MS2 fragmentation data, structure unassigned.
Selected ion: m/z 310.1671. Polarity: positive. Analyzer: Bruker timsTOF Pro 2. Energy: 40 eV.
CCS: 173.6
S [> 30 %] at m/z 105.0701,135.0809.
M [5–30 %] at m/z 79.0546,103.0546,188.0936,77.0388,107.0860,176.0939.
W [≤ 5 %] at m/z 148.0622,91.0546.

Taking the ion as [M+H]+, the neutral mass is 310.1671 - 1.0073 = 309.1598 Da.
Candidates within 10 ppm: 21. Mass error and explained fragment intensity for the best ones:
C14H20FN5O2 -0.9 ppm, 100%
C15H24N3O2P -2.6 ppm, 100%
C17H19N5O +2.8 ppm, 100%
C16H23NO5 +7.1 ppm, 100%
Spectrum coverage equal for C17H19N5O and C16H23NO5. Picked C17H19N5O, +2.8 ppm, RDBE 11.
Main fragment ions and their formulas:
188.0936 C9H10N5+, loss of C8H10O
135.0809 C9H11O+, loss of C8H9N5
107.0860 C8H11+, loss of C9H9N5O
105.0701 C8H9+, loss of C9H11N5O
103.0546 C8H7+, loss of C9H13N5O
79.0546 C6H7+, loss of C11H13N5O
77.0388 C6H5+, loss of C11H15N5O; phenyl
This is 9-cyclopropyl-N-[(3-methoxy-2-methylphenyl)methyl]-9H-purin-6-amine (C17H19N5O): COc1cccc(CNc2ncnc3c2ncn3C2CC2)c1C
